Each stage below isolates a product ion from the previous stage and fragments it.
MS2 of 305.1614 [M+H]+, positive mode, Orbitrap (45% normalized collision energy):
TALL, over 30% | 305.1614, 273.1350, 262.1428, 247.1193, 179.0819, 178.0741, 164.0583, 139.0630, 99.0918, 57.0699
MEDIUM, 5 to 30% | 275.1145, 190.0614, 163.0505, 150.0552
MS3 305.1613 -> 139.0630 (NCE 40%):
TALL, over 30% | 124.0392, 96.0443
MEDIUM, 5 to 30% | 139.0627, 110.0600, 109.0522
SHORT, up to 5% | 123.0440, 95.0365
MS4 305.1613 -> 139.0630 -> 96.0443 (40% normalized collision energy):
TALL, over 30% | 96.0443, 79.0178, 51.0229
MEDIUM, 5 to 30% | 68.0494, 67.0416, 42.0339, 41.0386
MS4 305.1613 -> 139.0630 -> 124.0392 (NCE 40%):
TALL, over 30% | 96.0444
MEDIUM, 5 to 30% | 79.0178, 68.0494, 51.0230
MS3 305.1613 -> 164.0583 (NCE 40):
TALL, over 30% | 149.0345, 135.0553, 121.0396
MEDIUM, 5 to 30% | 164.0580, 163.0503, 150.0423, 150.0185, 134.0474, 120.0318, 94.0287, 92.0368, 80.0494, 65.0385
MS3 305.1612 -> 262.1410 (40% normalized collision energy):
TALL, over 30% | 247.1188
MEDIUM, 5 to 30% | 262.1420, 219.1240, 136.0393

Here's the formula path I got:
C15H21N4O3+ -(C8H12N3O)-> C7H9NO2+ -(C2H3O)-> C5H6NO+
C15H21N4O3+ -(C8H12N3O)-> C7H9NO2+ -(CH3)-> C6H6NO2+
C15H21N4O3+ -(C2H3O)-> C13H18N4O2+
Suggest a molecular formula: C15H20N4O3. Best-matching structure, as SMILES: COc1ccc(OC)c(Nc2nc(=O)c(C(C)(C)C)n[nH]2)c1.
